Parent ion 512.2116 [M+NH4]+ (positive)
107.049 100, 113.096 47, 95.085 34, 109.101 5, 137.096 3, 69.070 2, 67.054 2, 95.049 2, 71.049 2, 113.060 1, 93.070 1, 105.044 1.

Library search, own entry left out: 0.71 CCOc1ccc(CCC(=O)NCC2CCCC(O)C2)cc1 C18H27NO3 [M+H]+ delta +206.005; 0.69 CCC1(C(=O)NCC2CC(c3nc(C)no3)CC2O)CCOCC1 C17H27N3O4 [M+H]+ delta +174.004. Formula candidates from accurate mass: C29H32ClO3P (0.0 ppm), C24H30O11 (-2.1 ppm), C20H26F4N4O6 (-2.2 ppm), C28H31Cl2F3 (+4.6 ppm); 180 CHNOPSFCl formulas within 5 ppm. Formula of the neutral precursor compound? C24H30O11. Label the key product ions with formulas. 137.096 C9H13O+; 107.049 C7H7O+; 95.085 C7H11+. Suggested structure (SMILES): CC(O)C(O)(Cc1ccc(O)cc1)C(=O)OCc1ccc(OC2OC(CO)C(O)C(O)C2O)cc1. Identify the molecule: challenge-204. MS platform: Orbitrap ID-X. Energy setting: 60% (normalized).
